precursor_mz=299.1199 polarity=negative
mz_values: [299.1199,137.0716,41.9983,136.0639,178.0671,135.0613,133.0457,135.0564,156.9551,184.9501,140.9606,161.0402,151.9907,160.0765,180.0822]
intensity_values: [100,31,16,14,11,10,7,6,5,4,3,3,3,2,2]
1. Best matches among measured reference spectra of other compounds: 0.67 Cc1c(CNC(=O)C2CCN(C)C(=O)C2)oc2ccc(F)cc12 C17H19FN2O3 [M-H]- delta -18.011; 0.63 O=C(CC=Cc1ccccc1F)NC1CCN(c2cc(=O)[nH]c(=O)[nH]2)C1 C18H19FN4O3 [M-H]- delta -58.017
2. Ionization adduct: [M-H]-
3. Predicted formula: C17H17FN2O2
4. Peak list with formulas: 178.0671 C10H9FNO-; 137.0716 C7H9N2O-; 136.0639 C7H8N2O-; 135.0613 C9H8F-; 41.9983 CNO-
5. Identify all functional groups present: amide, benzene ring, aryl fluoride
6. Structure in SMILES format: c1(C2CC2C(=O)Nc2noc3c2CCCC3)ccc(F)cc1
7. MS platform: Orbitrap ID-X, MSn scans merged into one pseudo-MS2
8. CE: NCE 20/30/40/60 merged
